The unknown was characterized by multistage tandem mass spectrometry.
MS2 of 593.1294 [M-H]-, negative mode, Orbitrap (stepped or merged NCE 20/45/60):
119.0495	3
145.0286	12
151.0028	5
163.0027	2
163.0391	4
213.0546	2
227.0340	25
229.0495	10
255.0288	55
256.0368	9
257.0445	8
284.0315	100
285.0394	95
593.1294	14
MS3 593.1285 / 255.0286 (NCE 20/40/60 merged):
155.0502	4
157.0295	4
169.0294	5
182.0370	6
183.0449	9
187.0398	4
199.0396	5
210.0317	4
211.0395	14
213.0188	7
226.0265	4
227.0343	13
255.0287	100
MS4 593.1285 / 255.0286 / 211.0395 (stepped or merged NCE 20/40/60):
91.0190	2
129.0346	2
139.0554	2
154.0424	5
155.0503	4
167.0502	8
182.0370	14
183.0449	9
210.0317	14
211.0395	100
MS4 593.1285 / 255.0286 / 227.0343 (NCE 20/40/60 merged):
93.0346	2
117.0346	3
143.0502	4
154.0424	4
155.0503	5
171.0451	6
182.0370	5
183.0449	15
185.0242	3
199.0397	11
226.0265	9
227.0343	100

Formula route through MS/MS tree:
C30H25O13-, minus C16H18O8 gives C14H7O5-, minus CO2 gives C13H7O3-
C30H25O13-, minus C16H18O8 gives C14H7O5-, minus CO gives C13H7O4-
Q: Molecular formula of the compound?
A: C30H26O13
Q: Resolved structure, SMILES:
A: O=C(C=Cc1ccc(O)cc1)OCC1OC(Oc2c(-c3ccc(O)cc3)oc3cc(O)cc(O)c3c2=O)C(O)C(O)C1O
Q: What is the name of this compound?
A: Tiliroside
